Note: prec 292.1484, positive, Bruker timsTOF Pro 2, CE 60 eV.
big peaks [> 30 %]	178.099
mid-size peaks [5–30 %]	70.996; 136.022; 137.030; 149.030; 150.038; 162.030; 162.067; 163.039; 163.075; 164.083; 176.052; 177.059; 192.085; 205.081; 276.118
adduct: [M+H]+
formula: C15H21N3OS
smiles: CC(C)Cc1csc(-c2c(CC)c(CC)n[nH]c2=O)n1
